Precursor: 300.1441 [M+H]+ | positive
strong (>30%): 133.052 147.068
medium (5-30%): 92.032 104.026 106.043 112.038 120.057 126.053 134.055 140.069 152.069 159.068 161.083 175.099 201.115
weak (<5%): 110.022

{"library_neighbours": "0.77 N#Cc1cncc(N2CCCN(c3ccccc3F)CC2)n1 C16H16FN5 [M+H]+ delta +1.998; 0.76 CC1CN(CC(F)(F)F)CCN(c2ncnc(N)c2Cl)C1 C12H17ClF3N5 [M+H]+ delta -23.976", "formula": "C13H16F3N5", "smiles": "CC1CN(CC(F)(F)F)CCN(c2cnc(C#N)cn2)C1", "instrument": "Bruker timsTOF Pro 2", "collision_energy": "40 eV", "ccs": "164.7"}
